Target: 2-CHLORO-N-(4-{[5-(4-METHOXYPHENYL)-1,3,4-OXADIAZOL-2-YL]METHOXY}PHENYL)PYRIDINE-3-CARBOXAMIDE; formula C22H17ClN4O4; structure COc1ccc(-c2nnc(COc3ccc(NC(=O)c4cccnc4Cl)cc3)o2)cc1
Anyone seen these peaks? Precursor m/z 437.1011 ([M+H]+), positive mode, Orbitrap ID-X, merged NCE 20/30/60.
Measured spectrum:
# TALL, > 30 %
135.0437 [C8H7O2+],189.0657 [C10H9N2O2+]
# MEDIUM, 5–30 %
133.0645,139.9895 [C6H3ClNO+],190.0735,437.1008 [C22H18ClN4O4+]
# SHORT, ≤ 5 %
118.0409
